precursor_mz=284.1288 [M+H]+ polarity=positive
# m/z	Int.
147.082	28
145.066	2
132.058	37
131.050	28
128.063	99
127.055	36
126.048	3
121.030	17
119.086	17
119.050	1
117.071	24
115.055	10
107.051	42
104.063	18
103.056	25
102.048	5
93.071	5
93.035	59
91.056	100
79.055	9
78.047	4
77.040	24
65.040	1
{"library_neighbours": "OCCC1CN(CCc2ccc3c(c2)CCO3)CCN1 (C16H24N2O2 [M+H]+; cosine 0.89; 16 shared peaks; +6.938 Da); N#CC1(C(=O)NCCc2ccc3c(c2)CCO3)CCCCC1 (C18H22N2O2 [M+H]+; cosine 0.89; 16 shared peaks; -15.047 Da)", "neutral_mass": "283.1208", "candidate_formulas": "C11H23Cl2N3O (-1.0 ppm), C9H19ClFN5O2 (+1.4 ppm), C17H17NO3 (+2.4 ppm), C11H18N5O2P (+6.0 ppm), C10H14FN7O2 (+7.9 ppm); 24 CHNOPSFCl formulas within 10 ppm", "formula": "C17H17NO3", "fragments": "132.058 C9H8O+; 128.063 C10H8+; 107.051 C7H7O+; 93.035 C6H5O+; 91.056 C7H7+", "smiles": "O=C(NCCc1ccc2c(c1)CCO2)c1cccc(O)c1", "instrument": "Bruker timsTOF Pro 2", "collision_energy": "60 eV", "ccs": "237.3"}
